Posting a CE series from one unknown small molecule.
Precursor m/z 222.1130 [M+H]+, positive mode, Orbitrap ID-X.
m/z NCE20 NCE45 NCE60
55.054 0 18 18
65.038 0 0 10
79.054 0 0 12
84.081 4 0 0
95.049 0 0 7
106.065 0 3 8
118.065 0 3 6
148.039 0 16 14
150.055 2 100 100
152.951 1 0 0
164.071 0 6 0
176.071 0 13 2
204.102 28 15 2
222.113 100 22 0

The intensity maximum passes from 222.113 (C12H16NO3+) at low energy to 150.055 (C8H8NO2+) at high energy.
1. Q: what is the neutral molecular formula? C12H15NO3
2. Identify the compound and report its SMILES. C1(O)CCN(c2ccc(C(=O)O)cc2)CC1
